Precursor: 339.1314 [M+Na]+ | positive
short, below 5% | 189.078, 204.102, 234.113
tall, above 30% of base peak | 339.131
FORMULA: C17H20N2O4
PRECURSOR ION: C17H20N2NaO4+
SMILES: COc1cccc2c1N(C(=O)COCc1cc(C)on1)CCC2
INSTRUMENT: Orbitrap ID-X
COLLISION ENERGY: NCE 20%
